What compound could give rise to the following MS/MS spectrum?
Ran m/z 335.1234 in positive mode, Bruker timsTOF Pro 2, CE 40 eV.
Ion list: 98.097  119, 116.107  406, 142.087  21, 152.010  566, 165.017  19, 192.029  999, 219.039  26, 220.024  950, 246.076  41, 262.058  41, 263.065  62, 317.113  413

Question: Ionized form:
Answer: [M+H]+
Question: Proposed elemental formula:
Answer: C17H19FN2O2S
Question: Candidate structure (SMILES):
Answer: CC1(C)CN(C(=O)Cc2nc(-c3ccc(F)cc3)cs2)CCO1
